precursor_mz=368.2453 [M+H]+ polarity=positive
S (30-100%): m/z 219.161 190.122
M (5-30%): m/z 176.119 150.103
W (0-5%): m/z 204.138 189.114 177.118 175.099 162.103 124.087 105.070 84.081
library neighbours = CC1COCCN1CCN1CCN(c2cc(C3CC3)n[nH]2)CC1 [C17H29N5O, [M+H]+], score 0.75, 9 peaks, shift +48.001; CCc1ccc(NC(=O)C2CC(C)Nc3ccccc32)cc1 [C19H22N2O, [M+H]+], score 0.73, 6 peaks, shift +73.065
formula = C21H29N5O
groups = amide, tertiary amine, benzene ring, piperazine, pyrazole
smiles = Cc1ccccc1CNC(=O)C(C)N1CCN(c2cc(C3CC3)n[nH]2)CC1
instrument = Bruker timsTOF Pro 2
collision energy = 40 eV
ccs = 202.2
